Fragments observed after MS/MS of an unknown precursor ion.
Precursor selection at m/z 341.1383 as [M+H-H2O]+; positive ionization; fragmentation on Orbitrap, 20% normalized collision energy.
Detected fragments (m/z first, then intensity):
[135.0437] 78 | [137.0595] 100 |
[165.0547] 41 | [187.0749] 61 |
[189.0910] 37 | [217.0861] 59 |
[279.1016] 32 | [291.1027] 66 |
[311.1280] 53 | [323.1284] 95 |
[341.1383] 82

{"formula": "C20H22O6", "class": "Fatty Acyls / Fatty acid esters", "np_class": "Terpenoids / Sesquiterpenoids / Guaiane sesquiterpenoids", "smiles": "C=C1C(=O)OC2C3C(C)=CC(=O)C3=C(C)C(OC(=O)C(C)=CC)C(O)C12", "name": "Deoxypumilin", "reported_from": "Blainvillea acmella"}
